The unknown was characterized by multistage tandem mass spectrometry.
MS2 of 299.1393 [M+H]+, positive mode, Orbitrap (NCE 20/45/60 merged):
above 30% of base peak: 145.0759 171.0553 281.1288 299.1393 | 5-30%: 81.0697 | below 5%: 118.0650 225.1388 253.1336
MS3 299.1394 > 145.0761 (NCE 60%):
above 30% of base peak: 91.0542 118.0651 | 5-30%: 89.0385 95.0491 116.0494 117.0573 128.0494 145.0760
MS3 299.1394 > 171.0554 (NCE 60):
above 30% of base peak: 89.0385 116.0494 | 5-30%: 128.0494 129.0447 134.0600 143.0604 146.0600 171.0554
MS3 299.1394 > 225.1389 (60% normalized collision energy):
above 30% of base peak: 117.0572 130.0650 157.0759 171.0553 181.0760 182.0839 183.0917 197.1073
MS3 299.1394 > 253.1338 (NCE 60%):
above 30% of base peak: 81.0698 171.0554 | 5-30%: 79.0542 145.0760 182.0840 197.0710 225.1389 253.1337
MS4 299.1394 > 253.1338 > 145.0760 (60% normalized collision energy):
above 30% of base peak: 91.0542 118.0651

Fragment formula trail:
C17H19N2O3+ -(C8H10O3)-> C9H9N2+
C17H19N2O3+ -(C7H12O2)-> C10H7N2O+
C17H19N2O3+ -(C2H2O3)-> C15H17N2+
C17H19N2O3+ -(CH2O2)-> C16H17N2O+ -(C7H8O)-> C9H9N2+
Formula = C17H18N2O3
Smiles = O=C(O)C1CCCCC1C(=O)Nc1cnc2ccccc2c1
